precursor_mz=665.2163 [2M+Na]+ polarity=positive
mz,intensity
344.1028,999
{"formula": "C15H16FN3O4", "instrument": "Bruker timsTOF Pro 2", "collision_energy": "20 eV", "ccs": "251.4"}
